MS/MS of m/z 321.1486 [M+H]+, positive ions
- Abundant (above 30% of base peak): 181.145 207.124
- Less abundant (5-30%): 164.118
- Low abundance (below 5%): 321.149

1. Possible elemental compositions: C14H20N6OS (-1.9 ppm), C14H26ClN2O2P (-2.2 ppm), C9H15F3N10 (-6.3 ppm), C15H22F2O5 (-6.9 ppm), C9H17F5N6O (+9.1 ppm); 44 CHNOPSFCl formulas within 10 ppm
2. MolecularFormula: C14H20N6OS
3. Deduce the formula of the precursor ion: C14H21N6OS+
4. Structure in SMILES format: C(=O)(NCCCc1nnc2n1CCCC2)Nc1nc(C)cs1
5. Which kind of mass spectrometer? Bruker timsTOF Pro 2
6. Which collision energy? 20 eV
7. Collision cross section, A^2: 174.6
